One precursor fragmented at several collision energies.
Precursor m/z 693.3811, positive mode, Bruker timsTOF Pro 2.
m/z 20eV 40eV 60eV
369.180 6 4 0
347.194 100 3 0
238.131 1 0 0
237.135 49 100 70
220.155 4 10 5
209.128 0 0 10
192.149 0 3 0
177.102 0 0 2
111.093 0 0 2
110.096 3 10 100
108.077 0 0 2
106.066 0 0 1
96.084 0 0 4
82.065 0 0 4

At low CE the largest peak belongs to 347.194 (C15H23N8O2+); by high CE, 110.096 (C7H12N+) is largest.
Question: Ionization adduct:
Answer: [2M+H]+
Question: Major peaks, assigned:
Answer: 347.194 C15H23N8O2+; 237.135 C11H17N4O2+; 110.096 C7H12N+
Question: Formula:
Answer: C15H22N8O2
Question: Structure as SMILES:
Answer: COC(=O)c1cn(C2CCCN(C(C)c3nnnn3C3CC3)C2)nn1
Question: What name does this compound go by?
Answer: methyl 1-{1-[1-(1-cyclopropyl-1H-1,2,3,4-tetrazol-5-yl)ethyl]piperidin-3-yl}-1H-1,2,3-triazole-4-carboxylate
